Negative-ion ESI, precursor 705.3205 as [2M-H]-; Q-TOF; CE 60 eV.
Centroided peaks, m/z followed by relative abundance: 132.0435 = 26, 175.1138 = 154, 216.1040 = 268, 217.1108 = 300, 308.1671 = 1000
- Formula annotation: C21H23NO4
- Compound: 2-{3-[4-(4-methylphenyl)oxane-4-amido]phenyl}acetic acid
- Putative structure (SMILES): C1CC(C(=O)Nc2cccc(CC(=O)O)c2)(c2ccc(C)cc2)CCO1
